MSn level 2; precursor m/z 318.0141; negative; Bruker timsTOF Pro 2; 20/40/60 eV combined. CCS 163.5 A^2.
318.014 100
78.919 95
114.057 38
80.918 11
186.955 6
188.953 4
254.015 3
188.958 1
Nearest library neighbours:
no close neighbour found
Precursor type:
[M-H]-
Q: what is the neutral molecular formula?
C12H15BrFNO3
Fragment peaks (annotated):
186.955 C7H5BrF-; 114.057 C5H8NO2-; 78.919 Br-
Substance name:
3-{[(5-bromo-2-fluorophenyl)methyl](methyl)amino}-2-hydroxy-2-methylpropanoic acid
SMILES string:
CN(Cc1cc(Br)ccc1F)CC(C)(O)C(=O)O
